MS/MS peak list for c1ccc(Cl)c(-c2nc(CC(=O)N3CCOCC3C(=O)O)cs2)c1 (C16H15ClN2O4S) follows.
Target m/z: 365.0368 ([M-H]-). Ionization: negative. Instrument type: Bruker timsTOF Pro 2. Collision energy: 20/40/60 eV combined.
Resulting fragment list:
(68.9806, 2.5) [C3HS-], (96.9756, 3.9), (130.0511, 100.0) [C5H8NO3-], (207.9993, 30.3) [C10H7ClNS-], (233.9783, 22.1) [C11H5ClNOS-], (251.9888, 20.8), (321.0467, 22.3) [C15H14ClN2O2S-], (365.0365, 17.7) [C16H14ClN2O4S-]
